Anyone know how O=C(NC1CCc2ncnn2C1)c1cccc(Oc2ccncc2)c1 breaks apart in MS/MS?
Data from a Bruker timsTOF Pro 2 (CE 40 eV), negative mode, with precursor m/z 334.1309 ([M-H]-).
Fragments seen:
+++ (> 30 %) at m/z 94.030.
++ (5–30 %) at m/z 170.061, 120.056.
+ (≤ 5 %) at m/z 334.132, 163.063, 253.098.
Ion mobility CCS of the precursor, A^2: 187.4
